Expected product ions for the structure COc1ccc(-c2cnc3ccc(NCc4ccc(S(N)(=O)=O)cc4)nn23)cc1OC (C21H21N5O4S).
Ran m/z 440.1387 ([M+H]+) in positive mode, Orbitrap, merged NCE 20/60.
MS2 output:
106.0650(200)
212.0820(199)
226.0853(154)
240.0771(454)
255.0880(123)
315.1240(189)
424.1079(170)
440.1386(1000)
